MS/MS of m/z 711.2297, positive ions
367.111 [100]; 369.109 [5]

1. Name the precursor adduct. [2M+Na]+
2. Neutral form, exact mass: 344.1206
3. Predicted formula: C15H21FN2O4S
4. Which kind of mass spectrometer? Bruker timsTOF Pro 2
5. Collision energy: 40 eV
6. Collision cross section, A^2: 262.5
